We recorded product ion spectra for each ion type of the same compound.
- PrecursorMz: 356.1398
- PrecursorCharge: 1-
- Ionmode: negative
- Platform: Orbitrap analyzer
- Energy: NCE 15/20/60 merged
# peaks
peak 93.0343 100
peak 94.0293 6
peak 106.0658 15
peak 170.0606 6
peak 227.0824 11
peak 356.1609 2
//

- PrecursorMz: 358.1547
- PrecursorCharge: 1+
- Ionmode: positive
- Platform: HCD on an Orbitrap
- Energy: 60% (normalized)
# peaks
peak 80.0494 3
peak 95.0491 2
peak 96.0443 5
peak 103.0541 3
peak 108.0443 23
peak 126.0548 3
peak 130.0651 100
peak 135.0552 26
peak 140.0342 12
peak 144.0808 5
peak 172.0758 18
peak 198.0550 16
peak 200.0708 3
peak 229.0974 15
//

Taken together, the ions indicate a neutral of 357.1471 from 356.1398 as [M-H]-; 357.1474 from 358.1547 as [M+H]+.
1. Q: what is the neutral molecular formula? C22H19N3O2
2. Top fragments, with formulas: from the [M-H]- precursor, 227.0824 C13H11N2O2-; 170.0606 C11H8NO-; 94.0293 C5H4NO-; 93.0343 C6H5O-
3. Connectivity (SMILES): CN(Cc1cc2ccccc2[nH]1)C(=O)c1cnccc1Oc1ccccc1
